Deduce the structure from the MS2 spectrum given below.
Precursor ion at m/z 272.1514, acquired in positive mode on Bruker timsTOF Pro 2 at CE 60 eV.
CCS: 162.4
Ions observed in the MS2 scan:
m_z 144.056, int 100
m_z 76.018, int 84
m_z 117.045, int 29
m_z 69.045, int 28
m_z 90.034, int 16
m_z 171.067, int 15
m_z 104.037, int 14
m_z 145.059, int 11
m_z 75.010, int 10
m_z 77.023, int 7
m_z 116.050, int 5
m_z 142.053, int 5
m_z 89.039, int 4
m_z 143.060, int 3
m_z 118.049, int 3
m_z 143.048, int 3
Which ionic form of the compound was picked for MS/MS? [M+H]+
State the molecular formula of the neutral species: C14H17N5O
Deduced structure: n1cccn1-c1ccnc(C(=O)N2CCNCC2C)c1
